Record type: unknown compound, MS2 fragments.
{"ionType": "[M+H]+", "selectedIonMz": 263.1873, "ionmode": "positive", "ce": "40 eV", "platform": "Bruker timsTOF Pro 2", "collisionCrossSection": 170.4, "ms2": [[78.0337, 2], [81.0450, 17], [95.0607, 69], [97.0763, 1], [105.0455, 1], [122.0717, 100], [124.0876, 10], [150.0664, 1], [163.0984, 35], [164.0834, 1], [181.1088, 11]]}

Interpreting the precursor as [M+H]+ gives M = 263.1873 - 1.0073, i.e. 262.1800 Da.
Entry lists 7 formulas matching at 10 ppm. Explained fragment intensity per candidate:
C14H22N4O +2.5 ppm, 100%
C12H27N2O2P -3.8 ppm, 64%
C13H27ClN2O -4.5 ppm, 60%
Highest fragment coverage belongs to C14H22N4O, which deviates by +2.5 ppm and has RDBE 6.
Product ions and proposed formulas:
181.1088 C8H13N4O+, loss of C6H10
163.0984 C8H11N4+, loss of C6H12O
124.0876 C6H10N3+, loss of C8H13NO
122.0717 C6H8N3+, loss of C8H15NO
95.0607 C5H7N2+, loss of C9H16N2O
Which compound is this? N,6-dimethyl-2-(methylamino)-N-[1-(1-methylcyclopropyl)ethyl]pyrimidine-4-carboxamide, C14H22N4O, SMILES CNc1nc(C)cc(C(=O)N(C)C(C)C2(C)CC2)n1.
